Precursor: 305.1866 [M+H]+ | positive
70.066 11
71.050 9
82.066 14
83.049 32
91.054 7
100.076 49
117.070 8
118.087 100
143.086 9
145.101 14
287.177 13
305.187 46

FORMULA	C17H24N2O3
FRAGMENTS	287.177 C17H23N2O2+; 145.101 C11H13+; 118.087 C5H12NO2+; 100.076 C5H10NO+; 83.049 C5H7O+; 82.066 C5H8N+; 71.050 C4H7O+; 70.066 C4H8N+
RDBE	7
SMILES	CC1(CNC(=O)NCC2(O)CCOC2)Cc2ccccc2C1
INSTRUMENT	Bruker timsTOF Pro 2
COLLISION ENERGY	20/40/60 eV combined
CCS	171.4
